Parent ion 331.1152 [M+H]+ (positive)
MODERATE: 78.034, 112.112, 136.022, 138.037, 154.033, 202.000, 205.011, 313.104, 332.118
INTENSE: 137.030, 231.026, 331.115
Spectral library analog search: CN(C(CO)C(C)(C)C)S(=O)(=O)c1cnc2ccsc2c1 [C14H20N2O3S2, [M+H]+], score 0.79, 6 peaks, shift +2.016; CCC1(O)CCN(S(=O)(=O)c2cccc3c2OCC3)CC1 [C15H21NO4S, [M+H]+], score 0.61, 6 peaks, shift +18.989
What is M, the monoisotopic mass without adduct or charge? 330.1072
Possible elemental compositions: C22H18OS (+0.3 ppm), C14H22N2O3S2 (+2.2 ppm), C13H27ClO3S2 (-3.3 ppm), C9H23ClN6OS2 (+4.8 ppm); 69 CHNOPSFCl formulas within 10 ppm
What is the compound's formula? C14H22N2O3S2
Determine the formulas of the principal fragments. 231.026 C8H11N2O2S2+; 154.033 C7H8NOS+; 137.030 C7H7NS+; 136.022 C7H6NS+; 112.112 C7H14N+
From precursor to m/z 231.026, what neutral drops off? C6H12O
Suggested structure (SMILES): CN(C1CCCCC1)S(=O)(=O)c1ccc(SCCO)nc1
MS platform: Bruker timsTOF Pro 2
CE: 20/40/60 eV combined
CCS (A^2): 180.5
